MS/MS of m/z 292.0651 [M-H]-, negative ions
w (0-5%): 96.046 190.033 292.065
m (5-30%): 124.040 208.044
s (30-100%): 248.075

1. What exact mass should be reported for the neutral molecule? 293.0722
2. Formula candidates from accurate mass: C6H17ClFN5O3S (-0.3 ppm), C14H15NO4S (+0.7 ppm), C9H18F3NO2S2 (-2.5 ppm), C9H16ClN5O2S (+3.6 ppm), C9H10F3N5O3 (-4.1 ppm); 42 CHNOPSFCl formulas within 10 ppm
3. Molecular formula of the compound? C14H15NO4S
4. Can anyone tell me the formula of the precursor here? C14H14NO4S-
5. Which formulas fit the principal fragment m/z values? 248.075 C13H14NO2S-, 124.040 C6H6NO2-, 96.046 C5H6NO-
6. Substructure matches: carboxylic acid; amide; furan; thiophene
7. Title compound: 5-{methyl[1-(thiophen-3-yl)propan-2-yl]carbamoyl}furan-3-carboxylic acid
8. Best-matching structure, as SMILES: CC(Cc1ccsc1)N(C)C(=O)c1cc(C(=O)O)co1
9. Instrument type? Bruker timsTOF Pro 2
10. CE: 20 eV
11. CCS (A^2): 175.0
